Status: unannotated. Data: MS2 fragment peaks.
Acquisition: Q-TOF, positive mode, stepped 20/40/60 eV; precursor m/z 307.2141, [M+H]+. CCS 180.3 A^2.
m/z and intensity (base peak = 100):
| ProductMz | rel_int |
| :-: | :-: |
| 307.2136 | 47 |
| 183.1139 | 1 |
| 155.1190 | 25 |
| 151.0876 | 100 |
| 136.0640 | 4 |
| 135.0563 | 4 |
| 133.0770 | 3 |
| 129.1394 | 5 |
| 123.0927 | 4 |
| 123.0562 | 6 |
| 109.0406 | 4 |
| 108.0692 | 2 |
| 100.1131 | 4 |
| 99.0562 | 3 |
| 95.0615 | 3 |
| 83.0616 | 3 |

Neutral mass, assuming [M+H]+: 307.2141 - 1.0073 = 306.2068 Da.
Candidates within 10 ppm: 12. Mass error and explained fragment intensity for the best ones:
C13H27FN4O3 +0.3 ppm, 22%
C16H26N4O2 +4.1 ppm, 97%
C9H23FN10O +9.1 ppm, 28%
In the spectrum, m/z 183.1139 is attributed to C9H15N2O2+ from C16H26N4O2, which C9H23FN10O cannot reproduce.
Given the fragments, C16H26N4O2 is the most plausible formula (+4.1 ppm; RDBE 6).
Diagnostic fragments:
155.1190 C8H15N2O+, loss of C8H12N2O
151.0876 C8H11N2O+, loss of C8H16N2O
136.0640 C7H8N2O+, loss of C9H19N2O
135.0563 C7H7N2O+, loss of C9H20N2O
129.1394 C7H17N2+, loss of C9H10N2O2
123.0927 C7H11N2+, loss of C9H16N2O2
123.0562 C6H7N2O+, loss of C10H20N2O
109.0406 C5H5N2O+, loss of C11H22N2O
100.1131 C6H14N+, loss of C10H13N3O2
Compound: 4-[3-methyl-5-(propan-2-yl)-1H-pyrazole-4-carbonyl]-1-(2-methylpropyl)piperazin-2-one. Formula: C16H26N4O2. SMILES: Cc1n[nH]c(C(C)C)c1C(=O)N1CCN(CC(C)C)C(=O)C1.
